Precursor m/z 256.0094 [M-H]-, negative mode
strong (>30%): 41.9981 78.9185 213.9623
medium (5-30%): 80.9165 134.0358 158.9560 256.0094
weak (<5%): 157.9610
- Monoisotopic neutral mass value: 257.0164
- Which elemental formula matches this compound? C9H12BrN3O
- Can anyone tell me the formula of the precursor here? C9H11BrN3O-
- Assign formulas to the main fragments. 213.9623 C6H5BrN3O-, 78.9185 Br-, 41.9981 CNO-
- Functional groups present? amide, pyrazole, aryl bromide
- Suggested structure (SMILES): c1(C)[nH]nc(C(=O)N2CC(C)C2)c1Br
- Which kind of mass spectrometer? Orbitrap ID-X
- Energy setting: NCE 45%
